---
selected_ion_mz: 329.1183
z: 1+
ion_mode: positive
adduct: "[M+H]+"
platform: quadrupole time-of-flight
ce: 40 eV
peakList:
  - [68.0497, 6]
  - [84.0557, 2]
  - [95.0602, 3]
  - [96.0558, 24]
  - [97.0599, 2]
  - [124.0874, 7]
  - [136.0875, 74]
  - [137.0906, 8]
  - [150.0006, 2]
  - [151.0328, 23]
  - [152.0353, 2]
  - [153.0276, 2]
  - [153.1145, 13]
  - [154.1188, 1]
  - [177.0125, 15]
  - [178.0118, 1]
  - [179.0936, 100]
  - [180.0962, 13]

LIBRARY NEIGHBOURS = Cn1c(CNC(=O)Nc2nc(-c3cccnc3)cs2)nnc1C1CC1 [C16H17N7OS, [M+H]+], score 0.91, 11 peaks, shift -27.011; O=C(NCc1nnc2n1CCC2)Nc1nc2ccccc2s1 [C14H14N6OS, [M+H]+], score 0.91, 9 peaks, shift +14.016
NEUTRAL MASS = 328.1106
FORMULA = C15H16N6OS
FRAGMENTS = 179.0936 C8H11N4O+; 136.0875 C7H10N3+; 96.0558 C4H6N3+
GROUPS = urea; benzene ring; thiazole
SMILES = Cc1nnc(CNC(=O)Nc2nc3ccccc3s2)n1C1CC1
